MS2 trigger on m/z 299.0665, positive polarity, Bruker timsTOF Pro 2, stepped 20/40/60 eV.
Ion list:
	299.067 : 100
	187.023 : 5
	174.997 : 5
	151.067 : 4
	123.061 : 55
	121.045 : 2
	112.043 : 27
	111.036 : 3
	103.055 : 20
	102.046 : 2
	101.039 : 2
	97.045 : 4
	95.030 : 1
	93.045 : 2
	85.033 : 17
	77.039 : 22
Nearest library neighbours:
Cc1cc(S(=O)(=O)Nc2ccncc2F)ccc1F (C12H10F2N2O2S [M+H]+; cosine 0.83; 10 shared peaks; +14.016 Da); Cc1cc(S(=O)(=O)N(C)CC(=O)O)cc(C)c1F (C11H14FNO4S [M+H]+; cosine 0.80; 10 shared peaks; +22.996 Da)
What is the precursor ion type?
[M+H]+
Neutral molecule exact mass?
298.0588
Formula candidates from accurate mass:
C13H12F2N2O2S (+1.6 ppm), C10H13F3N2O3S (-2.3 ppm), C16H11FN2OS (+5.4 ppm), C8H15FN4O3S2 (+7.6 ppm); 61 CHNOPSFCl formulas within 10 ppm
Suggest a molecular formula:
C13H12F2N2O2S
Which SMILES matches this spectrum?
Cc1cc(S(=O)(=O)Nc2ccncc2F)cc(C)c1F
